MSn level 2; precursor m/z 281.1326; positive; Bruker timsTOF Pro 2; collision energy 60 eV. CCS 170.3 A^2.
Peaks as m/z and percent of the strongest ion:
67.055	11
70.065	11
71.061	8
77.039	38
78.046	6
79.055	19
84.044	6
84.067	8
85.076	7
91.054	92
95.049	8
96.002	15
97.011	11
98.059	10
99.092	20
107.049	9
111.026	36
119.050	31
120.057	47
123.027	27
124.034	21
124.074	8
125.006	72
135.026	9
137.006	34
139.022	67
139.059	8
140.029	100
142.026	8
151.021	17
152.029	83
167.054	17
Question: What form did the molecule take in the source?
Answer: [M+H]+
Question: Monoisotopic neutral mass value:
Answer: 280.1245
Question: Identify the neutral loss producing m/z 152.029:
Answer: C6H13N2O
Question: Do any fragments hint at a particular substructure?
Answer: 77.039 = phenyl
Question: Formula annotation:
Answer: C14H20N2O2S
Question: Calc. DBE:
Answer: 6
Question: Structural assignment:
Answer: CSc1ccc(OCCN2CCNC(=O)CC2)cc1
Question: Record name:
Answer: 1-{2-[4-(methylsulfanyl)phenoxy]ethyl}-1,4-diazepan-5-one
